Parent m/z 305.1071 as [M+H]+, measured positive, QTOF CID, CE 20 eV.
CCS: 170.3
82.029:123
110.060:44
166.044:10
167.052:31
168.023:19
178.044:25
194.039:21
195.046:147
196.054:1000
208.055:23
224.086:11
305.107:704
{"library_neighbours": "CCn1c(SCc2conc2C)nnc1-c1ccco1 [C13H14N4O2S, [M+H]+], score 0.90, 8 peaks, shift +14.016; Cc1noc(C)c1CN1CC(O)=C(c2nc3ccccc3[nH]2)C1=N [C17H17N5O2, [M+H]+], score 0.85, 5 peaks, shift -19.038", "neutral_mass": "304.0994", "formula": "C14H16N4O2S", "fragments": "196.054 C8H10N3OS+; 110.060 C6H8NO+; 82.029 C4H4NO+", "smiles": "CCc1nocc1CSc1nnc(-c2ccco2)n1CC"}
